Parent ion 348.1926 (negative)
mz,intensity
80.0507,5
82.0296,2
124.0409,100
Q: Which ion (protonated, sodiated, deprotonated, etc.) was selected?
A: [M-H]-
Q: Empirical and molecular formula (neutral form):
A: C18H27N3O4
Q: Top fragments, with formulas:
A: 124.0409 C6H6NO2-, 80.0507 C5H6N-
Q: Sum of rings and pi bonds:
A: 7
Q: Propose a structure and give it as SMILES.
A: Cc1cc(O)cc(=O)n1CCC(=O)NC1CCCC1N1CCC(O)C1
Q: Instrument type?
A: Bruker timsTOF Pro 2
Q: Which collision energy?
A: 40 eV
Q: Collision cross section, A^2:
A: 179.2
